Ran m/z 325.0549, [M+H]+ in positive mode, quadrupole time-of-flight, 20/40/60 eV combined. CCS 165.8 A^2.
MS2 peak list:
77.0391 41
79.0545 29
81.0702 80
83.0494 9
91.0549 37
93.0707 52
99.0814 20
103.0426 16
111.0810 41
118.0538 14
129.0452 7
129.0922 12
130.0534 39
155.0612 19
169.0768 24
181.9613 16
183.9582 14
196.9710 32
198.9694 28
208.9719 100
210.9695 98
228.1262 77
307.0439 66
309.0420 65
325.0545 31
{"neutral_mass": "324.0473", "precursor_ion": "C14H18BrN2O2+", "fragments": "228.1262 C14H16N2O+, 208.9719 C8H6BrN2+, 81.0702 C6H9+", "diagnostic_ions": "77.0391 = phenyl", "formula": "C14H17BrN2O2", "rdbe": "7", "groups": "alcohol, aniline nitrogen, nitrile, benzene ring, aryl bromide", "smiles": "O1CCC(CCO)(CNc2ccc(Br)cc2C#N)C1"}
